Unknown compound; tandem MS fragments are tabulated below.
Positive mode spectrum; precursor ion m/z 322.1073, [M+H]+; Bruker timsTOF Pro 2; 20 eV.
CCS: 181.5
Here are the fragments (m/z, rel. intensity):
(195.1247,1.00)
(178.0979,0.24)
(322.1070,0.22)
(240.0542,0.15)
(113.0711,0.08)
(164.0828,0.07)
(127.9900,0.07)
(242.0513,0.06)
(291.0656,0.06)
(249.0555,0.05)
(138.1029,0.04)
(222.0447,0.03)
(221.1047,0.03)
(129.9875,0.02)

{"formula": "C14H16ClN5O2", "rdbe": "9", "smiles": "CN1C(=O)CC(NC(=O)c2cc(Cl)c[nH]2)C1c1ccnn1C"}
